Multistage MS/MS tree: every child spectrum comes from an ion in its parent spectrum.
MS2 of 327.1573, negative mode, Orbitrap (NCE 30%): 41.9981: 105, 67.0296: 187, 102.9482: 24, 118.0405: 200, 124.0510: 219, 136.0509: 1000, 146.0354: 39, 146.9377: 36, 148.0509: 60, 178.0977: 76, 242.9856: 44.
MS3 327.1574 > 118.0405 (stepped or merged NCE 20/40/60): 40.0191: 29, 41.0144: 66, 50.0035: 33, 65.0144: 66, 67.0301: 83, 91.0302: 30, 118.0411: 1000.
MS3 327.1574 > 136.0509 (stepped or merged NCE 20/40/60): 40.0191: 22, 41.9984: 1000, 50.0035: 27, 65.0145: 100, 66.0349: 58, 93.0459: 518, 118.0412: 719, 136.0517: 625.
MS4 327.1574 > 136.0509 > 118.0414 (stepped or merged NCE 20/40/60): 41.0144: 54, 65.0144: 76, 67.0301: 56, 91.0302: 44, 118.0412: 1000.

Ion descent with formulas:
C16H19N6O2- -(C10H15N3O2)-> C6H4N3-
C16H19N6O2- -(C10H13N3O)-> C6H6N3O- -(H2O)-> C6H4N3-
Q: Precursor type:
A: [M-H]-
Q: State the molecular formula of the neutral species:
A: C16H20N6O2
Q: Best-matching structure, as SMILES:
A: CNC(=O)c1ccn(C2CCCN(c3ccncc3C(N)=O)C2)n1
